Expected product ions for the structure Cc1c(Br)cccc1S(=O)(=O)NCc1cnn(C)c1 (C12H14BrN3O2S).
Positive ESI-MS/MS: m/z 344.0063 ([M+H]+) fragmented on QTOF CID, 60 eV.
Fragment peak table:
peaks:
  95.0606: 100  # C5H7N2+
  110.0713: 38  # C5H8N3+
  90.0462: 36  # C7H6+
  83.0609: 23  # C4H7N2+
  170.9627: 23
  89.0382: 20  # C7H5+
  168.9669: 18
  96.0557: 15  # C4H6N3+
  68.0495: 9
  69.0446: 7  # C3H5N2+
  66.0339: 6  # C4H4N+
  93.0453: 4  # C5H5N2+
  82.0528: 2  # C4H6N2+
Collision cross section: 174.0
